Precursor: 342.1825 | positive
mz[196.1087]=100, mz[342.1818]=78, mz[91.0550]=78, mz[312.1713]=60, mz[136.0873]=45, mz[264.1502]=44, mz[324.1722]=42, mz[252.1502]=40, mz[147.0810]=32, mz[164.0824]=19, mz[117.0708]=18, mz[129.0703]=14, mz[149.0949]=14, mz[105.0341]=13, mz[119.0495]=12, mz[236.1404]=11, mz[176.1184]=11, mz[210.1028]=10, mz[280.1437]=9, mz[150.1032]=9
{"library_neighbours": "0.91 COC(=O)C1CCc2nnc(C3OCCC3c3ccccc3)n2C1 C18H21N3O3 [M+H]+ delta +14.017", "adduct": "[M+H]+", "neutral_mass": "341.1739", "candidate_formulas": "C19H23N3O3 (+3.8 ppm), C17H25F2N3S (+4.4 ppm), C9H21F2N9O3 (+4.9 ppm), C12H20FN9O2 (+8.3 ppm); 40 CHNOPSFCl formulas within 10 ppm", "formula": "C19H23N3O3", "fragments": "312.1713 C18H22N3O2+, 264.1502 C17H18N3+, 196.1087 C9H14N3O2+, 136.0873 C7H10N3+, 91.0550 C7H7+", "neutral_losses": "CH2O (formaldehyde) to 312.1713", "diagnostic_ions": "91.0550 = benzyl/tropylium", "smiles": "COC(=O)C1CCc2nnc(C3OCCC3c3ccccc3)n2CC1", "instrument": "Bruker timsTOF Pro 2", "collision_energy": "40 eV", "ccs": "176.2"}
